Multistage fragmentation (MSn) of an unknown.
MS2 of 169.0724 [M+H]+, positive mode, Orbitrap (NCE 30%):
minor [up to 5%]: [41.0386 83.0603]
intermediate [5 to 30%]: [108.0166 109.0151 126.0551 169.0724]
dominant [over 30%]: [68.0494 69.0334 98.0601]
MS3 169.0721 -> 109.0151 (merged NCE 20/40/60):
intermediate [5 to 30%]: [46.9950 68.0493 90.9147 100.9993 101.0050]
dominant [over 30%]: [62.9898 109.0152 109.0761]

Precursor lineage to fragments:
C6H9N4O2+ -(C3H8O)-> C3HN4O+
{"formula": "C6H8N4O2", "smiles": "O=C(O)Cn1nnnc1C1CC1"}
